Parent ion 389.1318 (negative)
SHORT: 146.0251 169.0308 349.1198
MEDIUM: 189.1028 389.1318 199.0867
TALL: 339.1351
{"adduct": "[M-H]-", "neutral_mass": "390.1391", "candidate_formulas": "C20H20F2N2O4 (-0.1 ppm), C14H28ClFN2O5S (-0.2 ppm), C21H24FO4P (-1.4 ppm), C26H18N2O2 (+5.8 ppm), C16H16F2N8O2 (+6.8 ppm); 135 CHNOPSFCl formulas within 10 ppm", "formula": "C20H20F2N2O4", "fragments": "339.1351 C19H19N2O4-; 199.0867 C12H11N2O-; 189.1028 C11H13N2O-", "groups": "urea, benzene ring", "smiles": "CN(C(=O)NCc1cc2c(cc1OC(F)F)OCO2)C1CCc2ccccc21", "instrument": "Bruker timsTOF Pro 2", "collision_energy": "stepped 20/40/60 eV", "ccs": "190.2"}
